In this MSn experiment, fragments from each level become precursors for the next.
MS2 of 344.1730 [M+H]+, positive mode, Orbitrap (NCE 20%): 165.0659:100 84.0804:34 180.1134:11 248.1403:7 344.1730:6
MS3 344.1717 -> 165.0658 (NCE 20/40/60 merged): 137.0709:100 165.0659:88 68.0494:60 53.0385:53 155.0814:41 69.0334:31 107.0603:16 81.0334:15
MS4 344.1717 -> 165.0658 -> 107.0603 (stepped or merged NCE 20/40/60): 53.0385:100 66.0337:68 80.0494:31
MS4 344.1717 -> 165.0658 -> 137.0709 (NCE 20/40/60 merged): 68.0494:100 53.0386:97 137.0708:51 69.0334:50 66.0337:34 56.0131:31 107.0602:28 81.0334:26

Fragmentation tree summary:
C17H22N5O3+ -(C9H13N3O)-> C8H9N2O2+ -(C2H2O2)-> C6H7N2+
C17H22N5O3+ -(C9H13N3O)-> C8H9N2O2+ -(CO)-> C7H9N2O+
Formula:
C17H21N5O3
Output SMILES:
Cc1ncn(CC(=O)N2CCCC(Oc3ncccn3)C2)c(=O)c1C
